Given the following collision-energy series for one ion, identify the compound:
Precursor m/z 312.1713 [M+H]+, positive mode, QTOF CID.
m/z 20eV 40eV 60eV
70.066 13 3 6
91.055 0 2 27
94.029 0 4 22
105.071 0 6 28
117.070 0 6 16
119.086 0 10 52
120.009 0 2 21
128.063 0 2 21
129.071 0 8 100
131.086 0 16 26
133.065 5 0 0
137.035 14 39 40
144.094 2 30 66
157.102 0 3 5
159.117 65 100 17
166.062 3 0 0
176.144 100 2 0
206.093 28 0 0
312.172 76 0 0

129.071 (C10H9+) becomes the base peak at high energy, while 176.144 (C12H18N+) holds that role at low energy.
{"fragments": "206.093 C10H12N3O2+, 176.144 C12H18N+, 159.117 C12H15+, 144.094 C11H12+, 137.035 C6H5N2O2+, 131.086 C10H11+, 129.071 C10H9+, 128.063 C10H8+", "formula": "C18H21N3O2", "smiles": "Cc1ccc(C2CCCN2C(=O)c2cc(C(N)=O)c[nH]2)cc1C"}
